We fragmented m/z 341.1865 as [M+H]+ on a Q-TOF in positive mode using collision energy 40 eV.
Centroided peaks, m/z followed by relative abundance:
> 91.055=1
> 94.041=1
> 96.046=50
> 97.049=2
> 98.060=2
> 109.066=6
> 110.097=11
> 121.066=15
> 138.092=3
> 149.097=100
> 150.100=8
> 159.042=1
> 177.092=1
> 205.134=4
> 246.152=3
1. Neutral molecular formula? C20H24N2O3
2. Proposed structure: COc1ccc(C(C)(C)C(=O)N2CCC(Oc3cccnc3)C2)cc1
